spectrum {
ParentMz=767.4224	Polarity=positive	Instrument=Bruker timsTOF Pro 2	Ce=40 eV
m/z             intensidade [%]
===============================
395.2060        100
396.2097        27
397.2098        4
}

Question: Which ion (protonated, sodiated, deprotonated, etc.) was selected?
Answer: [2M+Na]+
Question: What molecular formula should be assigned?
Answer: C20H28N4O3
Question: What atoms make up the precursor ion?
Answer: C40H56N8NaO6+
